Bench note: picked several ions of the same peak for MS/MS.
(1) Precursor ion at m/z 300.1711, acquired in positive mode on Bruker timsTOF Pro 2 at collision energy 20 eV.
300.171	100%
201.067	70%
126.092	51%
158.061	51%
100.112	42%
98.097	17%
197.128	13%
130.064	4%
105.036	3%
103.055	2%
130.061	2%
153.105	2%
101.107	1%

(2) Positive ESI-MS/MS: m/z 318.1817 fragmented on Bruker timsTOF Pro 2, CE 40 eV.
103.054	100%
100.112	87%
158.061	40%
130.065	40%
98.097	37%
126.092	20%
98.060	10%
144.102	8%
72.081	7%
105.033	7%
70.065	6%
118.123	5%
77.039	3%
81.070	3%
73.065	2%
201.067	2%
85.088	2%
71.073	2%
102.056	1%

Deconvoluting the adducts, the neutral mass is 317.1744 from 300.1711 as [M+H-H2O]+, 317.1744 from 318.1817 as [M+H]+.
1. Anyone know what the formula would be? C17H23N3O3
2. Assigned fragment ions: from the [M+H-H2O]+ precursor, 201.067 C11H9N2O2+, 158.061 C10H8NO+, 126.092 C7H12NO+, 100.112 C6H14N+, 98.097 C6H12N+
3. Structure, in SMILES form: CCN(CC(C)(C)O)C(=O)NCc1coc(-c2ccccc2)n1
